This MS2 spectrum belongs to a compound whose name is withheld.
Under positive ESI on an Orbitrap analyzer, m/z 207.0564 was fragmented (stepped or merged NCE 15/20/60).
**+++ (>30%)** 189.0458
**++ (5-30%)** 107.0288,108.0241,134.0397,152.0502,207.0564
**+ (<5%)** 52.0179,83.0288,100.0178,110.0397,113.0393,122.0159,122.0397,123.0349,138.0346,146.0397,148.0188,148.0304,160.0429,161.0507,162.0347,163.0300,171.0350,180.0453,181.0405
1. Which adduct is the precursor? [M+H]+
2. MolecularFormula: C10H7FN2O2
3. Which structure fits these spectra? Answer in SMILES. c1c(F)ccc(-n2cccn2)c1C(=O)O
4. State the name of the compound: 5-FLUORO-2-(1H-PYRAZOL-1-YL)BENZOIC ACID
